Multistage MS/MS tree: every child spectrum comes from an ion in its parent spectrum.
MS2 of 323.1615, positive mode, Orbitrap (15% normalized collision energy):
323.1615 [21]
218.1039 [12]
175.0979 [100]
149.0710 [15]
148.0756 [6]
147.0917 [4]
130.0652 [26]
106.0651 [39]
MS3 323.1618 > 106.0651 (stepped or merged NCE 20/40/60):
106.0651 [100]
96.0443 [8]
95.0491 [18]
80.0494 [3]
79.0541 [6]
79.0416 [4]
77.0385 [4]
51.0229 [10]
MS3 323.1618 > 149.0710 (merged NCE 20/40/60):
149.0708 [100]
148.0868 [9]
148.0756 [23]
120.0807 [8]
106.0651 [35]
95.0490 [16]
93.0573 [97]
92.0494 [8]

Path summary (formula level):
C17H19N6O+ -(C10H11N5O)-> C7H8N+
C17H19N6O+ -(C9H10N4)-> C8H9N2O+
Adduct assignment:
[M+H]+
Molecular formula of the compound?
C17H18N6O
Structure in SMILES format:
O=C(NCCc1ccncc1)NCc1cn(-c2ccccc2)nn1
